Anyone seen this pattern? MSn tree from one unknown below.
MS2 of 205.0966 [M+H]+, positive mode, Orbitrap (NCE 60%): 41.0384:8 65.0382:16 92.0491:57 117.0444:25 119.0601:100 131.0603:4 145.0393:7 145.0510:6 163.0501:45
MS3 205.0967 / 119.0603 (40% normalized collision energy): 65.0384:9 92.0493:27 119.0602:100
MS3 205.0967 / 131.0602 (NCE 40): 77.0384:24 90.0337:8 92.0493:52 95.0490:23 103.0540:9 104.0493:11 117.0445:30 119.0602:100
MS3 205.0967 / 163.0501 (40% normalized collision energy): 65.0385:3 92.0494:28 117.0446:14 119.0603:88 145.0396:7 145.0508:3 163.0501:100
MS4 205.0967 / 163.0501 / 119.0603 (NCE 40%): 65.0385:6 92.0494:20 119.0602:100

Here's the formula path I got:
C11H13N2O2+, minus C4H6O2 gives C7H7N2+
C11H13N2O2+, minus C3H6O2 gives C8H7N2+
C11H13N2O2+, minus C3H6 gives C8H7N2O2+, minus CO2 gives C7H7N2+
FORMULA	C11H12N2O2
SMILES	CC(C)n1cnc2cc(C(=O)O)ccc21
